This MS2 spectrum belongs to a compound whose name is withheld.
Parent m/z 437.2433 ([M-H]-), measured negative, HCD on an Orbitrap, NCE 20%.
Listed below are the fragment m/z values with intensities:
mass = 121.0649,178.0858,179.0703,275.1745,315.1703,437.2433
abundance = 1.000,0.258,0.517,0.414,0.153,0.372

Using [M-H]-, the arithmetic 437.2433 + 1.0073 gives 438.2506 Da for M.
42 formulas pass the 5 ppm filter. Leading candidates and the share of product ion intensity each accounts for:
C20H35N6O3P -0.6 ppm, 100%
C19H31FN8O3 +0.6 ppm, 100%
C21H35ClN6O2 -1.0 ppm, 100%
C16H32F2N8O4 -2.0 ppm, 100%
C26H34N2O4 -2.9 ppm, 100%
Rather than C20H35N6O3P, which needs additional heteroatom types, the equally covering C26H34N2O4 is selected (-2.9 ppm, RDBE 11).
Formulas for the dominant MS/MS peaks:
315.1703 C18H23N2O3-, loss of C8H10O
275.1745 C16H23N2O2-, loss of C10H10O2
178.0858 C10H12NO2-, loss of C16H21NO2
121.0649 C8H9O-, loss of C18H24N2O3
Compound: Cc1ccc(C)c(OCC(=O)NC2CCCCC2NC(=O)COc2cc(C)ccc2C)c1; Formula: C26H34N2O4
